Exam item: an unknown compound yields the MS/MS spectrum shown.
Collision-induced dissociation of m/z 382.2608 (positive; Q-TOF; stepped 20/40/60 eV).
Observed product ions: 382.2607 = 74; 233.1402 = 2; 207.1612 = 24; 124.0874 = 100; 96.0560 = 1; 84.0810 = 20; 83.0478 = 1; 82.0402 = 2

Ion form [M+H]+; neutral M computed as 382.2608 - 1.0073 = 381.2535.
Of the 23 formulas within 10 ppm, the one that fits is C22H31N5O (+1.7 ppm, RDBE 10).
Taking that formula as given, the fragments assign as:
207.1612 C11H19N4+, loss of C11H13NO
124.0874 C6H10N3+, loss of C16H22N2O
84.0810 C5H10N+, loss of C17H22N4O; tetrahydropyridinium (piperidine type)
With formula C22H31N5O, the structure that explains the spectrum is Cc1ccc(CCNC(=O)N2CCCCC2c2nnc3n2CCCC3)c(C)c1.
